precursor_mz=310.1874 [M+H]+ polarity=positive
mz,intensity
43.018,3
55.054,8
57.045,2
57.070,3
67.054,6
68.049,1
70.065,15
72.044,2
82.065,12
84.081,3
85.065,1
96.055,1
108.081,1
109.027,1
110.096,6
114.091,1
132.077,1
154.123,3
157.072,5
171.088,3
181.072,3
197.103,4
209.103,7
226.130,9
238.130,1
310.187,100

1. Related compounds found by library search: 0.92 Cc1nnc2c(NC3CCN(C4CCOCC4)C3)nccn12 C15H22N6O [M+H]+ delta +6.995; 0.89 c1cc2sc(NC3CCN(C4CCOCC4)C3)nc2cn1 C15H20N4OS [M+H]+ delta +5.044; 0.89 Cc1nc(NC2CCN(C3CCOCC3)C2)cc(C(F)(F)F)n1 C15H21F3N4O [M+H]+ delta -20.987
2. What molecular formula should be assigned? C14H23N5O3
3. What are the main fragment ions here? 226.130 C9H16N5O2+; 82.065 C5H8N+; 70.065 C4H8N+
4. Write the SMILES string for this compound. COc1nc(NC2CCN(C3CCOCC3)C2)nc(OC)n1
5. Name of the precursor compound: 4,6-dimethoxy-N-[1-(oxan-4-yl)pyrrolidin-3-yl]-1,3,5-triazin-2-amine
6. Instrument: Orbitrap ID-X, MSn scans merged into one pseudo-MS2
7. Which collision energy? merged NCE 20/40/45/60
